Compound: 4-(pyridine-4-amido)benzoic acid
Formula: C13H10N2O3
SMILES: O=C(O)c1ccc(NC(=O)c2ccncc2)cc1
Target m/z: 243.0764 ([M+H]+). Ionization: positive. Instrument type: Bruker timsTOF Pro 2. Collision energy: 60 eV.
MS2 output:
96.044:9 80.049:13[C5H6N+] 79.042:100[C5H5N+] 78.034:10[C5H4N+]
